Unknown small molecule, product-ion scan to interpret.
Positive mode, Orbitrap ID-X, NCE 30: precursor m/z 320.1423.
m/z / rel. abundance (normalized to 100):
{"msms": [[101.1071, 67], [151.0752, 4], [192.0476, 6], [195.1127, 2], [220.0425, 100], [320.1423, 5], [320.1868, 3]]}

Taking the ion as [M+H]+, the neutral mass is 320.1423 - 1.0073 = 319.1350 Da.
Even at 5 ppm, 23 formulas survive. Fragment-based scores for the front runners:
C16H21N3O2S -1.3 ppm, 100%
C10H20F3N3O5 -1.5 ppm, 97%
C13H19F2N3O4 +2.1 ppm, 41%
C14H15F2N7 -2.1 ppm, 93%
C8H23ClFN7OS -2.2 ppm, 98%
Record: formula C16H21N3O2S; mass accuracy -1.3 ppm; RDBE 8; chosen by fragment support.
Taking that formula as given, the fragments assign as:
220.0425 C11H10NO2S+, loss of C5H12N2
192.0476 C10H10NOS+, loss of C6H12N2O
151.0752 C9H11O2+, loss of C7H11N3S
101.1071 C5H13N2+, loss of C11H9NO2S
The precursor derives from 3-[2-(4-methyl-1-piperazinyl)-2-oxoethyl]-2,3-dihydro-1,5-benzothiazepin-4(5H)-one (C16H21N3O2S), SMILES N1C(=O)C(CC(=O)N2CCN(C)CC2)CSc2ccccc21.
A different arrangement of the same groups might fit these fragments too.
